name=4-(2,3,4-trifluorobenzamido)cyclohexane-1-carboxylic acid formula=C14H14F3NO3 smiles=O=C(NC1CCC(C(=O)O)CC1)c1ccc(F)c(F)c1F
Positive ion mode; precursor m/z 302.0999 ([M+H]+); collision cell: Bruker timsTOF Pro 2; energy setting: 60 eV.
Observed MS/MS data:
peak, Product m/z, int, label
1, 79.0552, 7, 
2, 81.0145, 28, 
3, 81.0709, 12, C6H9+
4, 131.0113, 100, C6H2F3+
5, 159.0059, 82, C7H2F3O+
CCS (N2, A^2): 161.5
